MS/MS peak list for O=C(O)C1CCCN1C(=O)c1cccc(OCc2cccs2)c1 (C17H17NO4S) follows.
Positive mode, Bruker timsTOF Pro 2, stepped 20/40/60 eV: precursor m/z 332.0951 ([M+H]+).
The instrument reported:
ProductMz	I
97.011	100
217.033	67
191.070	30
99.006	8
189.036	7
161.044	6
128.062	6
332.099	4
70.066	4
199.019	3
151.038	3
218.040	3
161.039	2
CCS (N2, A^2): 176.7
